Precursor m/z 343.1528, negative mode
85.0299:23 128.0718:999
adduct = [M-H]-
candidate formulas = C24H24S (+0.6 ppm), C16H20N6O3 (+1.1 ppm), C11H21ClN10O (+3.6 ppm), C11H29ClN6S2 (+5.0 ppm); 58 CHNOPSFCl formulas within 10 ppm
formula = C16H20N6O3
fragments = 128.0718 C6H10NO2-
rdbe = 10
smiles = Cc1cc(C)nc(-n2nccc2NC(=O)N2CCC(C)(C(=O)O)C2)n1
instrument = Bruker timsTOF Pro 2
collision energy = 60 eV
ccs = 187.3
